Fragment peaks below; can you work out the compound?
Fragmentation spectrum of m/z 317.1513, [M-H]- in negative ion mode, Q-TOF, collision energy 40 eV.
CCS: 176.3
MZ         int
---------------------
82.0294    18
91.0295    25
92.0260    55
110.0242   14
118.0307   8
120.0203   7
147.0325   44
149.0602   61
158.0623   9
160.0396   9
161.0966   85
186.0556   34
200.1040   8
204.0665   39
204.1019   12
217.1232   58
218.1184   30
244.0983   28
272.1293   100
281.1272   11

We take [M-H]-, so the intact neutral weighs 317.1513 + 1.0073 = 318.1586 Da.
Formula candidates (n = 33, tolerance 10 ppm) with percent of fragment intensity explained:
C10H22N8O2S -0.2 ppm, 99%
C17H22N2O4 +1.9 ppm, 98%
C15H19FN6O -5.8 ppm, 100%
C10H19FN8O3 +6.8 ppm, 97%
Parsimony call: C17H22N2O4 (+1.9 ppm, RDBE 8) beats C15H19FN6O, which covers the fragments equally but needs more heteroatom kinds.
Formulas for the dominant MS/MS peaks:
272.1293 C16H18NO3-, loss of formamide (or NH3 + CO) (CH3NO)
217.1232 C14H17O2-, loss of C3H4N2O2
204.0665 C11H10NO3-, loss of C6H11NO
161.0966 C11H13O-, loss of C6H8N2O3
149.0602 C9H9O2-, loss of C8H12N2O2
147.0325 C8H5NO2-, loss of C9H16NO2
92.0260 C6H4O-, loss of C11H17N2O3
Our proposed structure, NC(=O)C1(O)CCN(C(=O)c2cccc(OC3CCCC3)c2)C1, matches the formula C17H22N2O4.
